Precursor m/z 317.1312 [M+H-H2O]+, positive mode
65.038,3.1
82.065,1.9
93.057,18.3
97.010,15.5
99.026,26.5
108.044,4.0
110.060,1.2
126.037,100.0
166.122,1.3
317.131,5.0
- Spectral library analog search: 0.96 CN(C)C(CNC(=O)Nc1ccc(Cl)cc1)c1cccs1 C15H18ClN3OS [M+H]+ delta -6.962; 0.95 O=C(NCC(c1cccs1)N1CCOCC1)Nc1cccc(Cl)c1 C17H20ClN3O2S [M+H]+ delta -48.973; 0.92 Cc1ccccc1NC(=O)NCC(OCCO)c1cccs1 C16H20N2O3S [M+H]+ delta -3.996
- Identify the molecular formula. C17H22N2O3S
- From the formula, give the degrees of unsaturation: 8
- Can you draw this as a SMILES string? CCCCOc1ccc(NC(=O)NCC(O)c2cccs2)cc1
- MS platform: Orbitrap ID-X
- Which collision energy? stepped or merged NCE 20/30/60
